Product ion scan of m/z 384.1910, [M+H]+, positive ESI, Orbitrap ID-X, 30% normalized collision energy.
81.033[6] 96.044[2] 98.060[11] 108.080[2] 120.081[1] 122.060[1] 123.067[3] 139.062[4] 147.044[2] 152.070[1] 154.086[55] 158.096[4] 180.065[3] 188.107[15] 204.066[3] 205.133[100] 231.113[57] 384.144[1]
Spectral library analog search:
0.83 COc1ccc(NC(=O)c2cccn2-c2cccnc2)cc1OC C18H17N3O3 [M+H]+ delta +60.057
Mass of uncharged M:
383.1845
From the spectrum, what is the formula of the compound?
C21H25N3O4
Top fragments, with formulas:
231.113 C13H15N2O2+, 205.133 C12H17N2O+, 154.086 C8H12NO2+
How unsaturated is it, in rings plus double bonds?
11
Present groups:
lactam, methoxy, urea, benzene ring
Enter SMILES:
COc1ccc(NC(=O)NCC2CC(=O)N(c3ccc(C)cc3)C2)cc1OC
